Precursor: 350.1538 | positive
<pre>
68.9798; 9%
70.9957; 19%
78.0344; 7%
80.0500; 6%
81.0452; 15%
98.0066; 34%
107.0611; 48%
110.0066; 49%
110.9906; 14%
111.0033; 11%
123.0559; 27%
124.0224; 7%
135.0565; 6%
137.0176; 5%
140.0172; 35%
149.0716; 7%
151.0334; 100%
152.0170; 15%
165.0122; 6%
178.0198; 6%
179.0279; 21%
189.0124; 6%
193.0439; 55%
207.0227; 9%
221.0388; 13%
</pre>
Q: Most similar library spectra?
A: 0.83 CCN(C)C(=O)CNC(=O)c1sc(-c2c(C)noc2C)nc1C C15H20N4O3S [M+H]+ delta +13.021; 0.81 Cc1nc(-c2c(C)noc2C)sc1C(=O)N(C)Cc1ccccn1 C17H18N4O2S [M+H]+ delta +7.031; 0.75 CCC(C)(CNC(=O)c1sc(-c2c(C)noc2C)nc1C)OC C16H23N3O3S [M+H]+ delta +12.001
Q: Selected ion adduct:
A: [M+H]+
Q: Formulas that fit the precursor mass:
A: C12H26F3N3OS2 (-1.2 ppm), C17H21ClFN5 (-1.2 ppm), C11H22F3N3O6 (+1.3 ppm), C17H23N3O3S (+1.5 ppm), C15H20FN7S (-5.6 ppm); 61 CHNOPSFCl formulas within 10 ppm
Q: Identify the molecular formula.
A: C17H23N3O3S
Q: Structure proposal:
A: CCOCC1CCN(C(=O)c2sc(-c3c(C)noc3C)nc2C)C1
Q: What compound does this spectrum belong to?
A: 4-{5-[3-(ethoxymethyl)pyrrolidine-1-carbonyl]-4-methyl-1,3-thiazol-2-yl}-3,5-dimethyl-1,2-oxazole
Q: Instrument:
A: Bruker timsTOF Pro 2
Q: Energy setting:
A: 60 eV
Q: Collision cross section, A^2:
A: 186.6
